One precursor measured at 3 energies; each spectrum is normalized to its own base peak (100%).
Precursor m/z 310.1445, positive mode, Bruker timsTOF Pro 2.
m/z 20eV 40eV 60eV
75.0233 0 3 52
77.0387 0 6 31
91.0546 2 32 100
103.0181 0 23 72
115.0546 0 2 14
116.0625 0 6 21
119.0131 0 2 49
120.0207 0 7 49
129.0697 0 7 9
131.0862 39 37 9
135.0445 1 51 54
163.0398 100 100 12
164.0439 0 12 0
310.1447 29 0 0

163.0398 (C9H7O3+) is most intense at low collision energy but is overtaken by 91.0546 (C7H7+) at high collision energy.
ADDUCT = [M+H]+
FRAGMENTS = 163.0398 C9H7O3+, 135.0445 C8H7O2+, 131.0862 C10H11+, 120.0207 C7H4O2+, 119.0131 C7H3O2+, 116.0625 C9H8+, 115.0546 C9H7+, 103.0181 C7H3O+
FORMULA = C19H19NO3
SMILES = COC(=O)c1ccc(C(=O)NC(c2ccccc2)C2CC2)cc1
